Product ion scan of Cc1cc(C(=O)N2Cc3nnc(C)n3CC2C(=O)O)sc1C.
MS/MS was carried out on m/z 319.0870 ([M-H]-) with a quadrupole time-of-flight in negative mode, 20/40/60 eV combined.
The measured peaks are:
m/z (Th): 70.9953,96.0030,111.0270,163.0624,180.0494,275.0972
relative abundance: 28,32,820,56,999,214
CCS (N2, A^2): 191.4
